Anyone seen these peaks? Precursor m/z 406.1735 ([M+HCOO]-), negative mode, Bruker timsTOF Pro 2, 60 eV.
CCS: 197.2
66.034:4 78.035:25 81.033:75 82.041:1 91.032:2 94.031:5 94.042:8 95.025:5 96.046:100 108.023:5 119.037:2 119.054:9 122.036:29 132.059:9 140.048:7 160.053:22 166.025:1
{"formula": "C17H23N5O4", "smiles": "CC1CN(C(=O)Cn2cc(NC(=O)NCc3ccco3)cn2)CC(C)O1", "name": "3-{1-[2-(2,6-dimethylmorpholin-4-yl)-2-oxoethyl]-1H-pyrazol-4-yl}-1-[(furan-2-yl)methyl]urea"}
